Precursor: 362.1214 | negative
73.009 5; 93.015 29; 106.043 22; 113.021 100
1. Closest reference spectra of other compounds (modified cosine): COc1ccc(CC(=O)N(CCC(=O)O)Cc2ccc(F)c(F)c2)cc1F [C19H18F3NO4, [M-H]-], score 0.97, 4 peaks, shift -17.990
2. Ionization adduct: [M-H]-
3. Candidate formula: C19H19F2NO4
4. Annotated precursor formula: C19H18F2NO4-
5. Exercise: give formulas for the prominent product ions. 113.021 C6H3F2-; 106.043 C7H6O-; 93.015 C6H2F-
6. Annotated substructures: carboxylic acid; amide; methoxy; benzene ring; aryl fluoride
7. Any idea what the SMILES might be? COc1ccccc1CC(=O)N(CCC(=O)O)Cc1cccc(F)c1F
8. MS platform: Bruker timsTOF Pro 2
9. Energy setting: 60 eV
10. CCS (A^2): 184.8
